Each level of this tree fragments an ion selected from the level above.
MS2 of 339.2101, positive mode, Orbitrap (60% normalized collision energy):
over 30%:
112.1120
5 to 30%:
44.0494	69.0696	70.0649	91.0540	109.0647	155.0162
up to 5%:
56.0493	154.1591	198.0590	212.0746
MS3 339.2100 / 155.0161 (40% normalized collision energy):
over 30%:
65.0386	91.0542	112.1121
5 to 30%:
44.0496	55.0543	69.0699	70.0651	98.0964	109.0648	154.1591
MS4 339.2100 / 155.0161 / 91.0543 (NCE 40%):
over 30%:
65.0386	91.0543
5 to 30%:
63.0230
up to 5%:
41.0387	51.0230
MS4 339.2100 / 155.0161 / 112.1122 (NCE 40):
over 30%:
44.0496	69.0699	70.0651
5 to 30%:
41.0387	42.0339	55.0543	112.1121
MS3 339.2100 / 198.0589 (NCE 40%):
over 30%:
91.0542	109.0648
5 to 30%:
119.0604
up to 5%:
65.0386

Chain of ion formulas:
C18H31N2O2S+, minus C11H24N2 gives C7H7O2S+, minus O2S gives C7H7+
C18H31N2O2S+, minus C9H19N gives C9H12NO2S+
Question: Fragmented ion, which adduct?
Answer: [M+H]+
Question: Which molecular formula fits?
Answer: C18H30N2O2S
Question: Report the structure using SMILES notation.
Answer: Cc1cccc(S(=O)(=O)N(C)C(C)CCN2CCC(C)CC2)c1
